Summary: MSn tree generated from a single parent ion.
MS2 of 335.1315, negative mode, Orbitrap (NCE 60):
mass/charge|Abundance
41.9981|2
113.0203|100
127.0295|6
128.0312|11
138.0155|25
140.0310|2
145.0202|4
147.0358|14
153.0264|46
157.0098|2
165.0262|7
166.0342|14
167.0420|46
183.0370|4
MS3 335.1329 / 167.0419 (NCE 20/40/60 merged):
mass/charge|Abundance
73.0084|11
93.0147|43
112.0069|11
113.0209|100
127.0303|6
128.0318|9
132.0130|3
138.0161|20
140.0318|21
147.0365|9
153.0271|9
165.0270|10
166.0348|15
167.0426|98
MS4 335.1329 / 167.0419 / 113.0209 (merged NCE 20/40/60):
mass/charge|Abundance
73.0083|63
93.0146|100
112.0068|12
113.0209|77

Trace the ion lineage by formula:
C16H17F2N4O2-, minus C8H12N2O2 gives C8H5F2N2-, minus C2H2N2 gives C6H3F2-
What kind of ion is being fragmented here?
[M-H]-
What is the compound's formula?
C16H18F2N4O2
Write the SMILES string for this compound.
CC(=O)N1CCC(NC(=O)Cn2cnc3cc(F)c(F)cc32)CC1
